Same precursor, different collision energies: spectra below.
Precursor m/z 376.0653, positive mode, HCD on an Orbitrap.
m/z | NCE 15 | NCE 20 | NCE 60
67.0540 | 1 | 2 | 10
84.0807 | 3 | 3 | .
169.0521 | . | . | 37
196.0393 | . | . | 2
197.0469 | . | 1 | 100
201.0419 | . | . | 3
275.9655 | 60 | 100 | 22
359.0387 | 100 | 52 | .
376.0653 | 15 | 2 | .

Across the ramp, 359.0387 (C17H16BrN2O2+) is the base peak at the low end and 197.0469 (C12H7NO2+) at the high end.
adduct: [M+H]+
fragments: 359.0387 C17H16BrN2O2+; 275.9655 C12H7BrNO2+; 197.0469 C12H7NO2+; 169.0521 C11H7NO+
formula: C17H18BrN3O2
smiles: NC(CNC(=O)c1cccnc1Oc1ccc(Br)cc1)C1CC1
